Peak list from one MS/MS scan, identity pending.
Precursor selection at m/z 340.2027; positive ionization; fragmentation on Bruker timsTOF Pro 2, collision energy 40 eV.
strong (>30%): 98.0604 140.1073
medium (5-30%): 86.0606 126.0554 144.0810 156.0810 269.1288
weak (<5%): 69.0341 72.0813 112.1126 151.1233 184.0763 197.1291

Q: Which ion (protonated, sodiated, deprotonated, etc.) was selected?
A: [M+H]+
Q: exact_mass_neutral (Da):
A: 339.1947
Q: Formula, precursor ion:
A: C20H26N3O2+
Q: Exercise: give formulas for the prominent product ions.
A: 140.1073 C8H14NO+; 98.0604 C5H8NO+; 86.0606 C4H8NO+
Q: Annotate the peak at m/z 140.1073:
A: C8H14NO+
Q: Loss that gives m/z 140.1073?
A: C12H12N2O
Q: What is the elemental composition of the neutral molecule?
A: C20H25N3O2
Q: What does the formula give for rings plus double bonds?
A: 10
Q: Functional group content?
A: amide, secondary amine, benzene ring, pyrrolidine
Q: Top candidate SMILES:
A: CC(C)C1NCCC1C(=O)NCC(=O)Nc1cccc2ccccc12
